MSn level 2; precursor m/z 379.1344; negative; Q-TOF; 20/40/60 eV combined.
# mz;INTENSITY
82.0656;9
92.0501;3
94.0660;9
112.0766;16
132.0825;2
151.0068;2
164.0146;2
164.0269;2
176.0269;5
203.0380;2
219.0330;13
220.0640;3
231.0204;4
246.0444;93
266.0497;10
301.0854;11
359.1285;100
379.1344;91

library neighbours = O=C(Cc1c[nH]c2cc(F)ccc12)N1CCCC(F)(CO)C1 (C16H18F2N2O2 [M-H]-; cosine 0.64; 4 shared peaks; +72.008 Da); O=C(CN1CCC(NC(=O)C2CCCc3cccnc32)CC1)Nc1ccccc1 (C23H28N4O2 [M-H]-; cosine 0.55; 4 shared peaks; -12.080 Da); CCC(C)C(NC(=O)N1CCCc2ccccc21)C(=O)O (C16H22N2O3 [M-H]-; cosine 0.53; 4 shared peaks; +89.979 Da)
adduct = [M-H]-
formula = C18H22ClFN4O2
smiles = CCc1c(NC(=O)N2CCCOC(CF)C2)cnn1-c1ccc(Cl)cc1
name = N-[1-(4-chlorophenyl)-5-ethyl-1H-pyrazol-4-yl]-2-(fluoromethyl)-1,4-oxazepane-4-carboxamide
